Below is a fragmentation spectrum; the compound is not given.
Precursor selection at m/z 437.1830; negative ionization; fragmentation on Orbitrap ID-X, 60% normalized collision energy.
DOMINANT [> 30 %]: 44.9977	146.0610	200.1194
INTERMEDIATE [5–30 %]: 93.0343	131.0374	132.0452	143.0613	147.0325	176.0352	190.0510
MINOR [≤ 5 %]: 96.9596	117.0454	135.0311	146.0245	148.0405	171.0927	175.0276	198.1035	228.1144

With [M+HCOO]- as the ion type, we get M = 437.1830 - 44.9982 = 392.1848.
Searched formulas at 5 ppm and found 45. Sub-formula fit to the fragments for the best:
C22H24N4O3 -0.1 ppm, 99%
C20H26F2N4S +0.4 ppm, 99%
C15H24N10OS -1.9 ppm, 99%
C17H25ClN8O +2.1 ppm, 99%
Parsimony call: C22H24N4O3 (-0.1 ppm, RDBE 13) beats C20H26F2N4S, which covers the fragments equally but needs more heteroatom kinds.
Formulas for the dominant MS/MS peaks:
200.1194 C12H14N3-, loss of C11H11NO5
190.0510 C10H8NO3-, loss of C13H17N3O2
176.0352 C9H6NO3-, loss of C14H19N3O2
171.0927 C11H11N2-, loss of C12H14N2O5
147.0325 C8H5NO2-, loss of C15H20N3O3
146.0610 C9H8NO-, loss of C14H17N3O4
143.0613 C9H7N2-, loss of C14H18N2O5
132.0452 C8H6NO-, loss of C15H19N3O4
93.0343 C6H5O-, loss of C17H20N4O4
Substructure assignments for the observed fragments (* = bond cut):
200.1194 *N1CCC(c2c[nH]c3ncccc23)CC1
190.0510 *C(=O)CNC(=O)c1cccc(OC)c1
176.0352 *Oc1cccc(C(=O)NCC(*)=O)c1
147.0325 *CNC(=O)c1cccc(O*)c1
In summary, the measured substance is COc1cccc(C(=O)NCC(=O)N2CCC(c3c[nH]c4ncccc34)CC2)c1, of composition C22H24N4O3.
